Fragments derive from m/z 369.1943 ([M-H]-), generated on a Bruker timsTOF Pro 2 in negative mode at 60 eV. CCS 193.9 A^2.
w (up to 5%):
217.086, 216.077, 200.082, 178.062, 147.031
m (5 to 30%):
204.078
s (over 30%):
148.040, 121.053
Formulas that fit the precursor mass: C17H27FN4O4 (-0.2 ppm), C13H26N10OS (+1.1 ppm), C17H33ClF2N2S (-1.4 ppm), C20H26N4O3 (+2.9 ppm), C14H31ClN4O5 (+8.9 ppm); 54 CHNOPSFCl formulas within 10 ppm. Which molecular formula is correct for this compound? C20H26N4O3. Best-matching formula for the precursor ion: C20H25N4O3-. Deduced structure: CCc1nn(C)cc1C(=O)N1CCCC1C(=O)Nc1cc(C)ccc1OC.
